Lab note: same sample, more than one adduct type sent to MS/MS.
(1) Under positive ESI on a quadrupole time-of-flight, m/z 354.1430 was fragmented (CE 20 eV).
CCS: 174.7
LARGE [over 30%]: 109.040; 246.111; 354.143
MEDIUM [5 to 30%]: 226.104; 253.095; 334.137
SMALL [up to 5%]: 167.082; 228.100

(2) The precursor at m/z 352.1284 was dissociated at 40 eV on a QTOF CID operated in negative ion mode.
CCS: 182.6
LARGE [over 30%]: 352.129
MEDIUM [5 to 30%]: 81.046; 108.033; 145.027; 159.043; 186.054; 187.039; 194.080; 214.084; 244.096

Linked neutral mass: 353.1357 from 354.1430 as [M+H]+, 353.1357 from 352.1284 as [M-H]-
- Composition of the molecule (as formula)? C17H18F3N3O2
- Fragment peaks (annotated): from the [M-H]- precursor, 214.084 C11H11F3N-, 187.039 C9H6F3O-, 186.054 C9H7F3N-, 159.043 C8H6F3-, 81.046 C4H5N2-
- Molecular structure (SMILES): Cc1[nH]ncc1C(=O)N1CC(c2cccc(C(F)(F)F)c2)OCC1C
